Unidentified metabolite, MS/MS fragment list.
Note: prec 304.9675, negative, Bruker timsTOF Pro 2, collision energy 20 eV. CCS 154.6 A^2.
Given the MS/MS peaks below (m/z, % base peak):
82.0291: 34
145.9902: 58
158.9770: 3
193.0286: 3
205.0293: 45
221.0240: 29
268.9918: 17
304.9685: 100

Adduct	[M-H]-
Formula	C9H8Cl2N4O2S
Groups	aniline nitrogen, sulfonamide, benzene ring, aryl chloride
Smiles	O=S(=O)(Cc1c(Cl)cccc1Cl)Nc1nnc[nH]1
